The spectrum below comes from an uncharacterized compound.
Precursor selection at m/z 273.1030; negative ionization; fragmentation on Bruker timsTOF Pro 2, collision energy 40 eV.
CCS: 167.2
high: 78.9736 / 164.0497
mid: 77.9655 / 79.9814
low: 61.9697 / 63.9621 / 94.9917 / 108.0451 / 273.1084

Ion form [M-H]-; neutral M computed as 273.1030 + 1.0073 = 274.1103.
Got 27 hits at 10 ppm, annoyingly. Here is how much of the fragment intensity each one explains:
C10H18N4O3S +1.1 ppm, 100%
C7H19FN4O4S -3.0 ppm, 99%
C11H19N2O4P +7.4 ppm, 88%
C10H18N4O3S was retained as the molecular formula: +1.1 ppm, RDBE 4, best fragment agreement.
So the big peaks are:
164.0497 C4H10N3O2S-, loss of C6H7NO
94.9917 H3N2O2S-, loss of C10H14N2O
79.9814 H2NO2S-, loss of C10H15N3O
78.9736 HNO2S-, loss of C10H16N3O
77.9655 NO2S-, loss of C10H17N3O
Fragments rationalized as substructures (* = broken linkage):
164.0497 *N1CCN(S(N)(=O)=O)CC1
94.9917 *N(*)S(N)(=O)=O
79.9814 *S(N)(=O)=O
78.9736 *S(N)(=O)=O
Final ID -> Cc1noc(C)c1CN1CCN(S(N)(=O)=O)CC1 | C10H18N4O3S
